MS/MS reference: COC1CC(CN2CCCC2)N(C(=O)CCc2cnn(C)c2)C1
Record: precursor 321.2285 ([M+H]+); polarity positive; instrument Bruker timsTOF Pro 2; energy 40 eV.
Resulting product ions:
[82.0661:5 C5H8N+, 95.0612:100 C5H7N2+, 114.0920:12 C6H12NO+, 250.1560:61 C13H20N3O2+]
